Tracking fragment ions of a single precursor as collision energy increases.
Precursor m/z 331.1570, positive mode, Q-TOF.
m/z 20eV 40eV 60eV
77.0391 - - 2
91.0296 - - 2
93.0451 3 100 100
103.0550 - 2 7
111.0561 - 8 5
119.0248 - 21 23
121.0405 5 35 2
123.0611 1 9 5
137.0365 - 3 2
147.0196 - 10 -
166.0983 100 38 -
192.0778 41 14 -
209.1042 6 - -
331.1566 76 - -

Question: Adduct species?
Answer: [M+H]+
Question: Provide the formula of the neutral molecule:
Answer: C17H19FN4O2
Question: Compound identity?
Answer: 4-({[(1R)-1-(4-fluorophenyl)ethyl]carbamoyl}amino)-N,N-dimethylpyridine-2-carboxamide
Question: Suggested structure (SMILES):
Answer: CC(NC(=O)Nc1ccnc(C(=O)N(C)C)c1)c1ccc(F)cc1
